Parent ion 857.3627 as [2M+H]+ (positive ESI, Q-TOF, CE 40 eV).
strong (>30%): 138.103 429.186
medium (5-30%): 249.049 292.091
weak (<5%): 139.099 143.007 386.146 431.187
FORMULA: C23H26ClFN4O
RDBE: 12
GROUPS: secondary amine, benzene ring, aryl fluoride, aryl chloride
SMILES: CC(NCc1ccc(OCc2c(F)cccc2Cl)cc1)c1nnc2n1CCCCC2
